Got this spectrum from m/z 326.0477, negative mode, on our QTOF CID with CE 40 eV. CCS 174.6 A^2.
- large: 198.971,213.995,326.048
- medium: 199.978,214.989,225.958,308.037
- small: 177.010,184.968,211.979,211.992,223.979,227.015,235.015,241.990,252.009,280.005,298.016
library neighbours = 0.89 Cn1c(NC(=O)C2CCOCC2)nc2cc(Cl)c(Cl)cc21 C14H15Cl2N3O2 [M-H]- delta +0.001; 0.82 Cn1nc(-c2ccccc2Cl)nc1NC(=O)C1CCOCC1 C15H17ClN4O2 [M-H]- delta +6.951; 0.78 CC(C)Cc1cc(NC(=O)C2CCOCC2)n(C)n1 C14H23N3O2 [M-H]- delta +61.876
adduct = [M-H]-
formula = C14H15Cl2N3O2
fragments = 308.037 C14H12Cl2N3O-; 280.005 C12H8Cl2N3O-; 225.958 C8H2Cl2N3O-; 213.995 C8H6Cl2N3-; 199.978 C7H4Cl2N3-
neutral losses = H2O (water) to 308.037
smiles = CC1CCOC1C(=O)Nc1nc2cc(Cl)c(Cl)cc2n1C
